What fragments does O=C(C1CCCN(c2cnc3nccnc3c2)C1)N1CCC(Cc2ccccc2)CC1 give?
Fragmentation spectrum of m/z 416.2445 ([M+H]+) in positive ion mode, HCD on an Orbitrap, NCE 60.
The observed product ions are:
LARGE [> 30 %]	91.054	176.143	213.114
MEDIUM [5–30 %]	117.069	131.085	132.055	146.071	159.066	173.082	185.082	187.097	214.121	215.129	230.155	241.108
SMALL [≤ 5 %]	174.127
